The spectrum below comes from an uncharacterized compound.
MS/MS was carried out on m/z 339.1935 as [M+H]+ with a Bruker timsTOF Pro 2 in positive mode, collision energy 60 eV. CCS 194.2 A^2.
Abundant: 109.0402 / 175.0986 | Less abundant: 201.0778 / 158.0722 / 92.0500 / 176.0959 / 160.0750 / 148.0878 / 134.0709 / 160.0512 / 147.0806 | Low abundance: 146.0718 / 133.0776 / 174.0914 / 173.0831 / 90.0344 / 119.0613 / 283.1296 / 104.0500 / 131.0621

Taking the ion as [M+H]+, the neutral mass is 339.1935 - 1.0073 = 338.1862 Da.
35 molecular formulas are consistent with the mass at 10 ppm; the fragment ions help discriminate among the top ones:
C15H23FN6O2 -1.3 ppm, 90%
C18H22N6O +2.1 ppm, 97%
C16H27N4O2P -2.8 ppm, 87%
C17H26N2O5 +6.1 ppm, 91%
The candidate C18H22N6O wins on explained fragment intensity; error +2.1 ppm, RDBE 11.
MS2 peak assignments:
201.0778 C10H9N4O+, loss of C8H14N2
175.0986 C9H11N4+, loss of C9H12N2O
158.0722 C9H8N3+, loss of C9H15N3O
109.0402 C5H5N2O+, loss of C13H18N4
92.0500 C6H6N+, loss of C12H17N5O
Fragments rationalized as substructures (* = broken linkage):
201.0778 *C(=O)Nc1cccc(-c2nncn2C)c1
175.0986 *Nc1cccc(-c2nncn2C)c1
158.0722 *c1cccc(-c2nncn2C)c1
109.0402 *C(=O)c1cnn(*)c1C
Spectrum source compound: Cc1c(C(=O)Nc2cccc(-c3nncn3C)c2)cnn1C(C)(C)C, C18H22N6O.
